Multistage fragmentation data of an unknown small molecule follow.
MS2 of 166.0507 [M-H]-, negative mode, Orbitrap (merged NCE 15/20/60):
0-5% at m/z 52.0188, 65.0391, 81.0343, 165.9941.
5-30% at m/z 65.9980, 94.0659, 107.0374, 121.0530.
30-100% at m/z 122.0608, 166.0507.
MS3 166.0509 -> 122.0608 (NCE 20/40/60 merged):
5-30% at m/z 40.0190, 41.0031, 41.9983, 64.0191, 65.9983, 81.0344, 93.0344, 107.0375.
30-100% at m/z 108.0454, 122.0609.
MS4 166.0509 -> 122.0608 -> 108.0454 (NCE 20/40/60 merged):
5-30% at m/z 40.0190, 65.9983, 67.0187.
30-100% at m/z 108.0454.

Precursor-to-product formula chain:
C8H8NO3- -(CO2)-> C7H8NO- -(CH2)-> C6H6NO-
Composition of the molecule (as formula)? C8H9NO3. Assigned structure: Cc1noc(C2CC2)c1C(=O)O.
